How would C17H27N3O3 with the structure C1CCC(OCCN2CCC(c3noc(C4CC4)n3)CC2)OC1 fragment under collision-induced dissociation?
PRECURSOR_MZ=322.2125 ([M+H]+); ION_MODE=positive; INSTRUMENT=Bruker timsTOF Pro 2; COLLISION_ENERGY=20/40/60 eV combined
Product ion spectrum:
dominant [>30%] at m/z 85.066 / 238.156.
intermediate [5-30%] at m/z 126.094 / 322.213.
minor [<5%] at m/z 67.055 / 153.103 / 220.145.
CCS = 180.6
